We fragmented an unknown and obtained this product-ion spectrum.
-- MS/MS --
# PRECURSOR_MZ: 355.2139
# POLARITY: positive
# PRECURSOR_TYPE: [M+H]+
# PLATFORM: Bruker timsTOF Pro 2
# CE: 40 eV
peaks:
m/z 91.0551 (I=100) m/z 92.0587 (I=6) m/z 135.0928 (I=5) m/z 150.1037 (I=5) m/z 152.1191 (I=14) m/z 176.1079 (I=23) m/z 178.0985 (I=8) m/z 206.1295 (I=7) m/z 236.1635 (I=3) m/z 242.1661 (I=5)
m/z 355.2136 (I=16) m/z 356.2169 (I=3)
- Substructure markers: 91.0551 = benzyl/tropylium
- Formula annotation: C20H26N4O2
- Double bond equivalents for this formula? 10
- Substructure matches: amide; tertiary amine; benzene ring; piperidine; morpholine; pyrazole
- Any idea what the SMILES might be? c1cn[nH]c1C1CCN(C(=O)C2CN(Cc3ccccc3)CCO2)CC1
